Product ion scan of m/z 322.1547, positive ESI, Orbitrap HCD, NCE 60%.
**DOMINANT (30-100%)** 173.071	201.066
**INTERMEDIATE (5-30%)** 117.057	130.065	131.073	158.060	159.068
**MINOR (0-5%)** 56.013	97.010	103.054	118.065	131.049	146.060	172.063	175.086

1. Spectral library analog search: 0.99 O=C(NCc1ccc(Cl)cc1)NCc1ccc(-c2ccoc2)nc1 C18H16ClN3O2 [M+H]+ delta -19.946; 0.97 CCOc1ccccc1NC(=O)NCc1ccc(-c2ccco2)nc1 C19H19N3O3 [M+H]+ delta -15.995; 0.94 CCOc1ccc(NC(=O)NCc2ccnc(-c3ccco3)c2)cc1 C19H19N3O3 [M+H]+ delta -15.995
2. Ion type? [M+H]+
3. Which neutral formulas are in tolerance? C19H19N3O2 (-0.9 ppm), C14H22F3N3S (-3.8 ppm), C12H16FN9O (+3.9 ppm); 17 CHNOPSFCl formulas within 5 ppm
4. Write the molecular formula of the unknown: C19H19N3O2
5. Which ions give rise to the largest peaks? 201.066 C11H9N2O2+, 173.071 C10H9N2O+, 158.060 C10H8NO+, 130.065 C9H8N+, 117.057 C8H7N+
6. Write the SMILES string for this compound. O=C(NCCc1ccccc1)NCc1ccc(-c2ccco2)nc1
